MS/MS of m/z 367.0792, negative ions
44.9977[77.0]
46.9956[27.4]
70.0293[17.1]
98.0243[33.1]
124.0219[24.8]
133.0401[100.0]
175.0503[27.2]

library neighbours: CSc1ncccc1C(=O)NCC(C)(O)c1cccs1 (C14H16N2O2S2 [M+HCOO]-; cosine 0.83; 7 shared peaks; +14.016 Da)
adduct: [M+HCOO]-
formula: C15H18N2O2S2
fragments: 133.0401 C7H5N2O-; 98.0243 C4H4NO2-; 70.0293 C3H4NO-; 46.9956 CH3S-
rdbe: 8
smiles: CSc1ncccc1C(=O)NCC(C)(O)Cc1ccsc1
name: N-{2-hydroxy-2-[(thiophen-3-yl)methyl]propyl}-2-(methylsulfanyl)pyridine-3-carboxamide
instrument: Orbitrap ID-X
collision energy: NCE 60
